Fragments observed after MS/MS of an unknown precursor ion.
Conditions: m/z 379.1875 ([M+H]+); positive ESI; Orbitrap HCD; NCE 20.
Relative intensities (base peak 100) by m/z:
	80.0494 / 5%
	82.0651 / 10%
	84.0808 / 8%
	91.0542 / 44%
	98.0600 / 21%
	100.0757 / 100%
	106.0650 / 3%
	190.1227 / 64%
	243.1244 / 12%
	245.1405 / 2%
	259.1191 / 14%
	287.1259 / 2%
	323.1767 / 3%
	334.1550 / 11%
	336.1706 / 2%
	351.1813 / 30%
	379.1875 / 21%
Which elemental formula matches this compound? C20H22N6O2. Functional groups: amide, tertiary amine, benzene ring, pyrrolidine. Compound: 2-[3-(benzyloxy)pyrrolidin-1-yl]-N-[3-(2H-1,2,3,4-tetrazol-5-yl)phenyl]acetamide. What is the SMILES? O=C(CN1CCC(OCc2ccccc2)C1)Nc1cccc(-c2nn[nH]n2)c1.
